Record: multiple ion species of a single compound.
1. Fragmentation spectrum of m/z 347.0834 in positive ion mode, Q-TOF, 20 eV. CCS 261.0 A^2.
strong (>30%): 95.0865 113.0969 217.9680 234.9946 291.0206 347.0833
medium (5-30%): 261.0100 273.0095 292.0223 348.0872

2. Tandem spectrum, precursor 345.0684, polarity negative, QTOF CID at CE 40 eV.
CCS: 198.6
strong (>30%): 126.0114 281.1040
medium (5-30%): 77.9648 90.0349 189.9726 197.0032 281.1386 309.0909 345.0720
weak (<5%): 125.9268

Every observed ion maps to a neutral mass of 346.0761 from 347.0834 as [M+H]+, 346.0757 from 345.0684 as [M-H]-.
Formula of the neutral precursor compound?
C14H19ClN2O4S
Which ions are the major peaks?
from the [M-H]- precursor, 309.0909 C14H17N2O4S-, 197.0032 C7H5N2O3S-, 189.9726 C6H5ClNO2S-, 126.0114 C6H5ClN-, 77.9648 NO2S-
Elucidated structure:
CC1(C)CC(NC(=O)c2ccc(S(N)(=O)=O)c(Cl)c2)CCO1
